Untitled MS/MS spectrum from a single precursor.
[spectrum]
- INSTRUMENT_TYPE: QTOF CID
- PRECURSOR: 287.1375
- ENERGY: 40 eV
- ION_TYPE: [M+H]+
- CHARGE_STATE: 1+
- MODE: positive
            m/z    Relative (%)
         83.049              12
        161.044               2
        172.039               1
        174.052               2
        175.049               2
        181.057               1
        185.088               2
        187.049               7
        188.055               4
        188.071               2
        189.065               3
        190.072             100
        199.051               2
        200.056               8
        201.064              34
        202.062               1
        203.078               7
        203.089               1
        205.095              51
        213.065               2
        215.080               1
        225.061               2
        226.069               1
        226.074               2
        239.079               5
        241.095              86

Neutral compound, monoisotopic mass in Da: 286.1293
What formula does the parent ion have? C14H18F3N2O+
What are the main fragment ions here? 241.095 C12H12F3N2+; 205.095 C9H12F3N2+; 203.078 C9H10F3N2+; 201.064 C9H8F3N2+; 200.056 C9H7F3N2+; 190.072 C8H9F3N2+; 187.049 C8H6F3N2+; 83.049 C5H7O+
Which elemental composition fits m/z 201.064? C9H8F3N2+
Identify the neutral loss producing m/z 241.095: C2H6O
Which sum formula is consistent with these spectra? C14H17F3N2O
Rings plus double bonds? 6
Notes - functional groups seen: amide; aniline nitrogen; benzene ring; trifluoromethyl
Structure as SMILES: CN(C)c1ccc(C(F)(F)F)cc1NC(=O)C1CCC1
Name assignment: N-[2-(dimethylamino)-5-(trifluoromethyl)phenyl]cyclobutanecarboxamide
